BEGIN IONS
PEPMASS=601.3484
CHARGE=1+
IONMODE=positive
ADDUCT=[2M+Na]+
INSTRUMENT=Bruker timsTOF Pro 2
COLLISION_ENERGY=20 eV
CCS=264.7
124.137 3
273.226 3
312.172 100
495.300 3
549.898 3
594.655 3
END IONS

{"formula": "C16H23N3O2"}
